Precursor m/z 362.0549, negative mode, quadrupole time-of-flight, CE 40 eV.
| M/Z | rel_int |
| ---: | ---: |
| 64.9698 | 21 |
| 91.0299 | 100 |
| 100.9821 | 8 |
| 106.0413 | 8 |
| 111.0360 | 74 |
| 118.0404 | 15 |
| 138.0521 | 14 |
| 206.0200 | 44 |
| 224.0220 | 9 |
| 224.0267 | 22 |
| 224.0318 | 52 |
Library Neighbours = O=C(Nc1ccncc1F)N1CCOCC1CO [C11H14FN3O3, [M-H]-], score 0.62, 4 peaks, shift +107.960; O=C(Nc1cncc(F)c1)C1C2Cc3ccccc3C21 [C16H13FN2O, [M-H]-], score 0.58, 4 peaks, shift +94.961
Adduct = [M-H]-
Formula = C14H16ClF2N3O2S
Smiles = Cn1cc(C(F)F)c(CNS(=O)(=O)CCc2cccc(Cl)c2)n1
Name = 2-(3-chlorophenyl)-N-{[4-(difluoromethyl)-1-methyl-1H-pyrazol-3-yl]methyl}ethane-1-sulfonamide
